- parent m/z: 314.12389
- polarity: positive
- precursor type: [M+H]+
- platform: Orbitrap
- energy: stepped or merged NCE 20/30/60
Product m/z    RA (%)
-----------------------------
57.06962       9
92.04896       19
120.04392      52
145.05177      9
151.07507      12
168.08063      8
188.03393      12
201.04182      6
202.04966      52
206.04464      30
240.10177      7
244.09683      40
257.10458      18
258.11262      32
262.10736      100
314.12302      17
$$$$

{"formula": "C15H15N5O3", "smiles": "CCCCn1c(=O)c(C(=O)c2nn[nH]n2)c(O)c2ccccc21"}
